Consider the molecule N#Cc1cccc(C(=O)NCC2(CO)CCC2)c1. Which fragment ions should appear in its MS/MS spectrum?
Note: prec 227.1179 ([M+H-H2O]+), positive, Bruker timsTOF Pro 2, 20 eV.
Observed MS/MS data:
HIGH	130.0292
MID	81.0707, 147.0554, 159.0560, 227.1184
LOW	79.0554, 102.0345
CCS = 162.7
